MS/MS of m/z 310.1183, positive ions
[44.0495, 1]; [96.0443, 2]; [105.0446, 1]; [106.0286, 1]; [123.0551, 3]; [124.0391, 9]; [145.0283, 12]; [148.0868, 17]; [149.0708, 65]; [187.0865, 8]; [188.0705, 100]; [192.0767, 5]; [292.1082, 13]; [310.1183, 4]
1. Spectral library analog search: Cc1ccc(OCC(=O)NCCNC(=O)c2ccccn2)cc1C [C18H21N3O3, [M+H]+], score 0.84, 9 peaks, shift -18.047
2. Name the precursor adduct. [M+H]+
3. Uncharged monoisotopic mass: 309.1113
4. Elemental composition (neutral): C17H15N3O3
5. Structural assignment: O=C(NCCNC(=O)c1cc2ccccc2o1)c1ccccn1
6. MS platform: Orbitrap ID-X
7. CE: 30% (normalized)
